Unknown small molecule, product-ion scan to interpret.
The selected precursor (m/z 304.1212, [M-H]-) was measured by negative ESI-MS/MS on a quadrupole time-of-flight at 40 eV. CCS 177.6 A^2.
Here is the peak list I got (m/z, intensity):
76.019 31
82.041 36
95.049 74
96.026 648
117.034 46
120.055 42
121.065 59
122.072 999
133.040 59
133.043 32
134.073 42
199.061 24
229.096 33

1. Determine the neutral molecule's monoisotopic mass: 305.1288
2. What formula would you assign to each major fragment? 134.073 C7H8N3-, 133.040 C7H5N2O-, 122.072 C6H8N3-, 120.055 C6H6N3-, 96.026 C5H3FN-
3. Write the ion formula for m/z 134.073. C7H8N3-
4. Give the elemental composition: C14H16FN5O2
5. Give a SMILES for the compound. Cc1n[nH]c(C2CCC(CNC(=O)c3ccncc3F)O2)n1
